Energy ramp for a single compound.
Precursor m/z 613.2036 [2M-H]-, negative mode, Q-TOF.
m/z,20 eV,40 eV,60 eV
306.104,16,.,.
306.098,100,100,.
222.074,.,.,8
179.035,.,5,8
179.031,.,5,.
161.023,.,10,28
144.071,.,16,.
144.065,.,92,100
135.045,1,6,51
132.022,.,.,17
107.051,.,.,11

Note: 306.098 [C15H16NO6-] is the top peak at low CE, replaced by 144.065 [C6H10NO3-] once the energy is high.
{"fragments": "306.098 C15H16NO6-, 161.023 C9H5O3-, 144.065 C6H10NO3-, 135.045 C8H7O2-, 132.022 C8H4O2-, 107.051 C7H7O-", "formula": "C15H17NO6", "smiles": "O=C(O)CC1CN(C(=O)Cc2ccc3c(c2)OCO3)CCO1"}
